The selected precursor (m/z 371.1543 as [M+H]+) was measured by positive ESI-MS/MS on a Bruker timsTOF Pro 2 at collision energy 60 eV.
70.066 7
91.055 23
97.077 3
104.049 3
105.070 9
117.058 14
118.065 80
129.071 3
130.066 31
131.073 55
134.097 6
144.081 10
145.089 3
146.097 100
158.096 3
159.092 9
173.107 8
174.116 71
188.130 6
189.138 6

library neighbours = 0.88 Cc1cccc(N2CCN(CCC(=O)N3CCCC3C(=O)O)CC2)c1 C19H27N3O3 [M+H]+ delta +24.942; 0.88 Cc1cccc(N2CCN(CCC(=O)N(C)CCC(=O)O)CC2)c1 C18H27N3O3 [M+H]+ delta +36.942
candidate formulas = C19H22N4O2S (+1.8 ppm), C10H23ClN8O5 (-2.6 ppm), C16H26ClF3N2S (+3.5 ppm); 92 CHNOPSFCl formulas within 10 ppm
formula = C19H22N4O2S
smiles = Cc1ccccc1N1CCN(CC2=NS(=O)(=O)c3ccccc3N2)CC1
